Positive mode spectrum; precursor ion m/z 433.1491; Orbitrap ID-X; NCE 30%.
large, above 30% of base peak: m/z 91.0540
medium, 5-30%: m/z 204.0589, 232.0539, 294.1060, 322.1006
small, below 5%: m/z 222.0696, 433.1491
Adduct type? [M+H]+. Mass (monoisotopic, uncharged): 432.1420. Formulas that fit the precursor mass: C14H25ClF3N6O2P (+0.2 ppm), C24H21FN4OS (-0.4 ppm), C14H26ClFN4O8 (-1.1 ppm), C14H27F2N4O5PS (+2.4 ppm), C17H24F4O8 (+2.5 ppm); 116 CHNOPSFCl formulas within 5 ppm. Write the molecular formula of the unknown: C24H21FN4OS. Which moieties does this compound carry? amide, thioether, benzene ring, aryl fluoride. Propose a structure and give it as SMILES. c1(Cc2ccccc2)nnc(SCC(=O)Nc2ccc(F)cc2)n1Cc1ccccc1.
